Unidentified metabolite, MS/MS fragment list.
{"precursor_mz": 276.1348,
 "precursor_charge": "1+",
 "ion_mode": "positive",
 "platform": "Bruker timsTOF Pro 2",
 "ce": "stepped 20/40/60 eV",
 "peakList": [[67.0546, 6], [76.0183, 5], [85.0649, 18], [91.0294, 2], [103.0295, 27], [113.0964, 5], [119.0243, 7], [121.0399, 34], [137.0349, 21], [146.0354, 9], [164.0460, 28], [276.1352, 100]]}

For [M+H]+ the neutral molecule weighs 276.1348 - 1.0073 = 275.1275.
Searched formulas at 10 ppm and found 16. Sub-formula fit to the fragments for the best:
C14H17N3O3 +1.9 ppm, 100%
C11H18FN3O4 -2.2 ppm, 18%
C8H18N7O2P +5.7 ppm, 56%
C12H14FN7 -7.1 ppm, 25%
With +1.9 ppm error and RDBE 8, C14H17N3O3 fits the fragments better than the alternatives.
Major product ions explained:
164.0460 C7H6N3O2+, loss of C7H12O
146.0354 C7H4N3O+, loss of C7H14O2
137.0349 C6H5N2O2+, loss of C8H13NO
121.0399 C6H5N2O+, loss of C8H13NO2
119.0243 C6H3N2O+, loss of C8H15NO2
103.0295 C6H3N2+, loss of C8H15NO3
85.0649 C5H9O+, loss of C9H9N3O2
Candidate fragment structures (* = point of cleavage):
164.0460 *c1nc(-c2ccnc(O)c2)no1
146.0354 *c1cc(-c2noc(*)n2)ccn1
85.0649 *OC1(*)CCCC1
The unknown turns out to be 4-[5-(1-ethoxycyclopentyl)-1,2,4-oxadiazol-3-yl]pyridin-2-ol; its formula is C14H17N3O3 and its SMILES is CCOC1(c2nc(-c3ccnc(O)c3)no2)CCCC1.
